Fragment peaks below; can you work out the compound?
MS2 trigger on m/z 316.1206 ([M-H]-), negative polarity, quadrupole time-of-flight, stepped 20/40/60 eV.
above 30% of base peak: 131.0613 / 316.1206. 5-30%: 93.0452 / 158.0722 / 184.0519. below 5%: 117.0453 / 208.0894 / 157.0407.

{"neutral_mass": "317.1277", "fragments": "184.0519 C10H6N3O-, 158.0722 C9H8N3-, 131.0613 C8H7N2-, 93.0452 C5H5N2-", "formula": "C18H15N5O", "smiles": "Cc1c(C#N)cccc1NC(=O)c1cnn(-c2ccccn2)c1C"}
